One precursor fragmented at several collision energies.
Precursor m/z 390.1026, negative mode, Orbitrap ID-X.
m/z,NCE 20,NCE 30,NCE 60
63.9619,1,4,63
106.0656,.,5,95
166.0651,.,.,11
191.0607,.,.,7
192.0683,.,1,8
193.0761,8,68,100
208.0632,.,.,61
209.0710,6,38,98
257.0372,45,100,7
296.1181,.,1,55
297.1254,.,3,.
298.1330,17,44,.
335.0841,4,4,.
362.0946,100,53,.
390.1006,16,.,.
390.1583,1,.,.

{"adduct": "[M-H]-", "fragments": "106.0656 C7H8N-, 63.9619 O2S-", "formula": "C20H17N5O2S", "smiles": "Cc1ccccc1NS(=O)(=O)c1ccc(-c2ccc(-n3cnnn3)cc2)cc1"}
